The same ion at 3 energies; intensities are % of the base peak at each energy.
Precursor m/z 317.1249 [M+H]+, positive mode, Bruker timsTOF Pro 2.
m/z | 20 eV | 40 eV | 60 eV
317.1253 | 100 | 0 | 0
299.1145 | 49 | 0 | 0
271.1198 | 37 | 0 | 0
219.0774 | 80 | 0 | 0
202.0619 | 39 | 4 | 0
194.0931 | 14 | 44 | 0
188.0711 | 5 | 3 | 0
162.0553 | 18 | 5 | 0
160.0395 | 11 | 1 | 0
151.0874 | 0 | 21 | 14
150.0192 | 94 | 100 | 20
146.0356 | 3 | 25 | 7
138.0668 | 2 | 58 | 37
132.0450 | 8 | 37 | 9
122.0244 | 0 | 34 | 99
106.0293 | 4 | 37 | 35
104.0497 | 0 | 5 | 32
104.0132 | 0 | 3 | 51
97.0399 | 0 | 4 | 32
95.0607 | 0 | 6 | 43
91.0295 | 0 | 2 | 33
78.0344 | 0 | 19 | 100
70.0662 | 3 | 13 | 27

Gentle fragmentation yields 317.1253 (C15H17N4O4+) as the main ion, while stronger fragmentation makes 78.0344 (C5H4N+) the main ion.
Main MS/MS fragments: 299.1145 C15H15N4O3+; 271.1198 C14H15N4O2+; 219.0774 C11H11N2O3+; 194.0931 C9H12N3O2+; 160.0395 C9H6NO2+; 151.0874 C8H11N2O+; 150.0192 C7H4NO3+; 146.0356 C7H4N3O+. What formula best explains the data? C15H16N4O4. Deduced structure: CCc1nc(C2CCCN2C(=O)c2ccc(C(=O)O)nc2)no1.
